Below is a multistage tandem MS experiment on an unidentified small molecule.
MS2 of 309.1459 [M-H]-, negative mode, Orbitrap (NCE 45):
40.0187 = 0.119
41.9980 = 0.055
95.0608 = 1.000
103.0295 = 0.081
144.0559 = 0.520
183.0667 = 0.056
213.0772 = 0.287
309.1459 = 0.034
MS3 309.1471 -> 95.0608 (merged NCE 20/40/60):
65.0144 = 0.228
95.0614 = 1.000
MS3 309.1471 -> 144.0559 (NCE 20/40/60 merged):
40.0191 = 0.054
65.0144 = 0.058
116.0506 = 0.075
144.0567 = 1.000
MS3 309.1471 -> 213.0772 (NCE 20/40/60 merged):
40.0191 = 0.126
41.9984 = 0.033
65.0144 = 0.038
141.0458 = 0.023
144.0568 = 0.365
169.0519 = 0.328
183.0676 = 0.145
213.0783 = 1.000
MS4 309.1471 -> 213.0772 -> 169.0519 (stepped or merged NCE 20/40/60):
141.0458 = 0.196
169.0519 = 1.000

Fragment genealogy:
C16H17N6O- -(C11H10N4O)-> C5H7N2-
C16H17N6O- -(C8H11N3O)-> C8H6N3-
C16H17N6O- -(C5H8N2)-> C11H9N4O- -(C2H4O)-> C9H5N4-
{"formula": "C16H18N6O", "smiles": "Cc1cc(C)n(CCNC(=O)c2cc(-c3ccccn3)n[nH]2)n1"}
